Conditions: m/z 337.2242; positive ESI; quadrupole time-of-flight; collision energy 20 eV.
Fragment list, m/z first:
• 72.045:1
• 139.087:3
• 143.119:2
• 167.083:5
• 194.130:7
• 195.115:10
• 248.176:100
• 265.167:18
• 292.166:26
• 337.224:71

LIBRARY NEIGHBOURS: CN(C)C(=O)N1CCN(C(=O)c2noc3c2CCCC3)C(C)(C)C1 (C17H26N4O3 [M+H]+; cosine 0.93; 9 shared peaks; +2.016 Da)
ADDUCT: [M+H]+
FORMULA: C17H28N4O3
FRAGMENTS: 292.166 C15H22N3O3+; 265.167 C13H21N4O2+; 248.176 C14H22N3O+; 194.130 C10H16N3O+; 167.083 C8H11N2O2+
RDBE: 6
SMILES: CN(C)C(=O)N1CCN(C(=O)c2cc(C(C)(C)C)on2)C(C)(C)C1
